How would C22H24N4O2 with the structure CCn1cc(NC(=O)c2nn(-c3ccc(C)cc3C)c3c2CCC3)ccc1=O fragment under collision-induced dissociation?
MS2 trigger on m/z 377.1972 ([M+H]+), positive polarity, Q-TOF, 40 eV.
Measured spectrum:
mz,intensity,formula
377.198,616,C22H25N4O2+
239.119,692,C15H15N2O+
213.139,681,C14H17N2+
211.123,49,C14H15N2+
198.115,45,C13H14N2+
186.128,55,
185.109,56,C12H13N2+
184.111,42,
165.067,999,C8H9N2O2+
158.097,92,
137.035,290,C6H5N2O2+
119.025,40,C6H3N2O+
